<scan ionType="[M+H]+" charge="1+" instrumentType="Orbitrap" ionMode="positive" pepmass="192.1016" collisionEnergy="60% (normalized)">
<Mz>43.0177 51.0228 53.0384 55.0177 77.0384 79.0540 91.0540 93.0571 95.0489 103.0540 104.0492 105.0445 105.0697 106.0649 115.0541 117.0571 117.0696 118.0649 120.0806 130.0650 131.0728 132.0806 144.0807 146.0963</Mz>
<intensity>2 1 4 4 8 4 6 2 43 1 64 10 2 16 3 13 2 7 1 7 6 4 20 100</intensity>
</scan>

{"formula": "C11H13NO2", "name": "1-phenylpyrrolidine-2-carboxylic acid", "smiles": "O=C(O)C1CCCN1c1ccccc1"}
